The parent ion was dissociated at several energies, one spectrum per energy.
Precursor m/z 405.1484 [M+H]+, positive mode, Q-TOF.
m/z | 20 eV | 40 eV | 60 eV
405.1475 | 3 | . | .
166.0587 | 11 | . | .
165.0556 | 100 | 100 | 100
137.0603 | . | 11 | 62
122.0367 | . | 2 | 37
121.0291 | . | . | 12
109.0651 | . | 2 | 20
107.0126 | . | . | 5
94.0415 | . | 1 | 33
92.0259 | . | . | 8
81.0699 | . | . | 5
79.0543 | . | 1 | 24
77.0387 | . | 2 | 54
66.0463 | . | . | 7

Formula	C20H24N2O5S
Smiles	C1CN(C(=O)c2ccc(OC)c(OC)c2)CCN1S(=O)(=O)c1ccc(C)cc1
Name	1-(3,4-dimethoxybenzoyl)-4-(4-methylbenzenesulfonyl)piperazine
